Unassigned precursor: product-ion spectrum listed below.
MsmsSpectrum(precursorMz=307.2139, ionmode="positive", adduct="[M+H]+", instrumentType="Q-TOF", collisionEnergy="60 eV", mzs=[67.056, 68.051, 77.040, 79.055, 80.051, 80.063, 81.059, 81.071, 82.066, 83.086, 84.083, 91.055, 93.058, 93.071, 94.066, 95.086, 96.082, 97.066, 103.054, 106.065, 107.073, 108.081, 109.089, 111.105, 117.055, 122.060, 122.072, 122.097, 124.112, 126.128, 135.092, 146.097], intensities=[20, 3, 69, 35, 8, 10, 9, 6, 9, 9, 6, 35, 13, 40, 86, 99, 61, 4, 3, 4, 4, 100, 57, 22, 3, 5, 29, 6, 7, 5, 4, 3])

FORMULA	C16H26N4O2
SMILES	COC1(C)CC(N(C)C(=O)C2CCc3[nH]nnc3C2)C1(C)C
